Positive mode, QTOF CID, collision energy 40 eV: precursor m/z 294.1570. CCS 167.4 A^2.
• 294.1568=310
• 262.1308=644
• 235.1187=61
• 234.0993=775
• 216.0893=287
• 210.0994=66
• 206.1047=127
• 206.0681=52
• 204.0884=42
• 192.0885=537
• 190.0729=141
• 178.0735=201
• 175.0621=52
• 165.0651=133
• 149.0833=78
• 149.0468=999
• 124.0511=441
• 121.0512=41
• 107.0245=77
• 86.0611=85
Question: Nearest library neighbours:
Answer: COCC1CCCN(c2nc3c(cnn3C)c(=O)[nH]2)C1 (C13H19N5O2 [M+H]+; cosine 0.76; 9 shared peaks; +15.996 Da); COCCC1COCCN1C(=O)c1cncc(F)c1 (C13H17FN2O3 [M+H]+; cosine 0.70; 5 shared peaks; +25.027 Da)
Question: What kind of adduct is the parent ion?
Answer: [M+H]+
Question: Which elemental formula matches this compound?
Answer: C13H19N5O3
Question: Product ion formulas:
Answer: 262.1308 C12H16N5O2+, 234.0993 C10H12N5O2+, 216.0893 C10H10N5O+, 206.1047 C9H12N5O+, 192.0885 C8H10N5O+, 190.0729 C8H8N5O+, 178.0735 C7H8N5O+, 149.0468 C6H5N4O+
Question: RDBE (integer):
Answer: 7
Question: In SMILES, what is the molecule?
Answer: COCCC1COCCN1c1nc2c(cnn2C)c(=O)[nH]1
